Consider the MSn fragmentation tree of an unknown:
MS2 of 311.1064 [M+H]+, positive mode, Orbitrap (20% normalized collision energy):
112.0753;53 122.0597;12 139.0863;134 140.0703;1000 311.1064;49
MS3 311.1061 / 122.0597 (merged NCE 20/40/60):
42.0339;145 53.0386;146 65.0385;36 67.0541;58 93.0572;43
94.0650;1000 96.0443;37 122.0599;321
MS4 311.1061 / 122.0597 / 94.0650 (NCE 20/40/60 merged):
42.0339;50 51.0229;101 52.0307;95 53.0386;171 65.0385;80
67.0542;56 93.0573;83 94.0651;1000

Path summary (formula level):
C14H19N2O4S+, minus C7H11NO3S gives C7H8NO+, minus CO gives C6H8N+
{"formula": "C14H18N2O4S", "smiles": "Cc1ccccc1S(=O)(=O)NC(=O)C1CCN(C)C(=O)C1"}
